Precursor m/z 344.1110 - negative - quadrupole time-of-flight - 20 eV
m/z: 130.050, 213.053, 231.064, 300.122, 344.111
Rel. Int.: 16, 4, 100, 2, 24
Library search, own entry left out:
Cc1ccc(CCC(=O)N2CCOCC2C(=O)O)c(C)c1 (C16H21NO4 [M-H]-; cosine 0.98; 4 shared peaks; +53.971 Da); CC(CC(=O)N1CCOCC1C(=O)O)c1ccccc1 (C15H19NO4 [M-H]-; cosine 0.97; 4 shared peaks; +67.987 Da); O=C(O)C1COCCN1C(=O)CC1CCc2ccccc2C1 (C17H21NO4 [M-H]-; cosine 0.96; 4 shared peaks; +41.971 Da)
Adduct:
[M-H]-
Monoisotopic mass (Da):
345.1188
Possible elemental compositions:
C16H18F3NO4 (-1.5 ppm), C13H25ClFNO4S (+1.7 ppm), C19H17F2NO3 (+1.8 ppm), C13H19N3O8 (+3.1 ppm), C17H17ClFN5 (+7.6 ppm); 68 CHNOPSFCl formulas within 10 ppm
Which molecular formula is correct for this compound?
C16H18F3NO4
Composition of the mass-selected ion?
C16H17F3NO4-
Identify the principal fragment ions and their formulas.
213.053 C11H8F3O-, 130.050 C5H8NO3-
Inferred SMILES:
C(=O)(O)C1COCCN1C(=O)CC(C)c1ccccc1C(F)(F)F
